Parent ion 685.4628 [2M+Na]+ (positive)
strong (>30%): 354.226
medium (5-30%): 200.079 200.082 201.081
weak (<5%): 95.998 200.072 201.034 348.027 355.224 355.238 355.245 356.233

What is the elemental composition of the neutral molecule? C18H29N5O. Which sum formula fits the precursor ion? C36H58N10NaO2+. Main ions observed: 354.226 C18H29N5NaO+, 200.082 C11H10N3O+, 200.079 C9H11N3NaO+. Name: 3-({5H,6H,7H,8H-imidazo[1,2-a]pyridin-2-yl}methyl)-1-[1-(2-methylprop-2-en-1-yl)piperidin-4-yl]urea. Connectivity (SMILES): C=C(C)CN1CCC(NC(=O)NCc2cn3c(n2)CCCC3)CC1. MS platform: Bruker timsTOF Pro 2. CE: 40 eV. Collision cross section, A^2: 272.9.
